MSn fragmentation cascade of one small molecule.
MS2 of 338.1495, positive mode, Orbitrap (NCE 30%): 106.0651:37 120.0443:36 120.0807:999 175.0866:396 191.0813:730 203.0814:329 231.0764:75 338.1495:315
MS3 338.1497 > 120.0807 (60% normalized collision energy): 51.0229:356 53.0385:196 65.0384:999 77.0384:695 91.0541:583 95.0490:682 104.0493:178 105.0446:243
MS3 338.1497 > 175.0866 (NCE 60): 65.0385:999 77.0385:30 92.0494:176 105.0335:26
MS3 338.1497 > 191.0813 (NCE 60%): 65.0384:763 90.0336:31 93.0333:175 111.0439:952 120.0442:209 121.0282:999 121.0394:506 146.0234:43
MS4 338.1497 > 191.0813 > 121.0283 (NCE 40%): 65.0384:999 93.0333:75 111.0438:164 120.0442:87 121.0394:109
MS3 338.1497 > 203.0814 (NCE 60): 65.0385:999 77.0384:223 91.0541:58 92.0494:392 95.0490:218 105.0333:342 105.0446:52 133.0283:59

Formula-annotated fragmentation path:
C19H20N3O3+ -(C11H10N2O3)-> C8H10N+
C19H20N3O3+ -(C9H9NO2)-> C10H11N2O+
C19H20N3O3+ -(C9H9NO)-> C10H11N2O2+
C19H20N3O3+ -(C8H9NO)-> C11H11N2O2+
Ionized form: [M+H]+
Empirical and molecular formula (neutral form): C19H19N3O3
Annotation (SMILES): CCc1nnc(-c2cccc(OCC(=O)Nc3ccccc3C)c2)o1
